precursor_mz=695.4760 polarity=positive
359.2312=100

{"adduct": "[2M+Na]+", "formula": "C19H32N2O3", "instrument": "Bruker timsTOF Pro 2", "collision_energy": "40 eV", "ccs": "261.3"}
